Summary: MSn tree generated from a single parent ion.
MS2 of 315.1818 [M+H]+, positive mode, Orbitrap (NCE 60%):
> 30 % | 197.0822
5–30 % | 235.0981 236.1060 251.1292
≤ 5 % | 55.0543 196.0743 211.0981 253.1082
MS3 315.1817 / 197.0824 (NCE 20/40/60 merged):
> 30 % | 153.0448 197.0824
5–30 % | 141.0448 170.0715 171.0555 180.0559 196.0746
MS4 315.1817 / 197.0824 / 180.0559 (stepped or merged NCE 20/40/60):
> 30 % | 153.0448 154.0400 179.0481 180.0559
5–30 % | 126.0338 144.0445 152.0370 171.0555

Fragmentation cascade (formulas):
C17H23N4O2+, minus C6H14O2 gives C11H9N4+, minus H3N gives C11H6N3+
Formula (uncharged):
C17H22N4O2
Candidate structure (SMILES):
CCOCc1nc2c(N)nc3ccccc3c2n1CC(C)(C)O
